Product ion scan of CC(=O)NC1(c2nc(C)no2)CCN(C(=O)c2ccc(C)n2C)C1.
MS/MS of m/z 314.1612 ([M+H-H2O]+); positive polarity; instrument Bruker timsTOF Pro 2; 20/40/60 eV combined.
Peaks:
81.047; 5 [C4H5N2+] | 83.050; 7 [C5H7O+] |
91.030; 5 [C5H3N2+] | 94.066; 6 [C6H8N+] |
119.025; 69 [C6H3N2O+] | 121.077; 13 [C7H9N2+] |
137.108; 7 [C8H13N2+] | 149.108; 7 [C9H13N2+] |
151.088; 6 [C8H11N2O+] | 167.119; 100 [C9H15N2O+] |
179.119; 70 [C10H15N2O+] | 314.161; 21 [C16H20N5O2+]
